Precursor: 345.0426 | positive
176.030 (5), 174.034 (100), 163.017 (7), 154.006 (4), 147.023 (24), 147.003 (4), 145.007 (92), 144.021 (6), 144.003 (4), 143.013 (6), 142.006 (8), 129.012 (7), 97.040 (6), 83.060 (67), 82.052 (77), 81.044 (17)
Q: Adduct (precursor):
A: [M+H]+
Q: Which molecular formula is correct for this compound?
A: C12H13ClN4O4S
Q: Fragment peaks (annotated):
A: 174.034 C5H8N3O2S+; 145.007 C4H5N2O2S+; 83.060 C4H7N2+; 82.052 C4H6N2+; 81.044 C4H5N2+
Q: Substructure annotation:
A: amide; phenol; sulfonamide; benzene ring; imidazole; aryl chloride
Q: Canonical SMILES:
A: Cn1cnc(S(=O)(=O)NCC(=O)Nc2ccc(Cl)cc2O)c1
Q: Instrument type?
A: Bruker timsTOF Pro 2
Q: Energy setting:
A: 40 eV
Q: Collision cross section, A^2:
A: 178.4
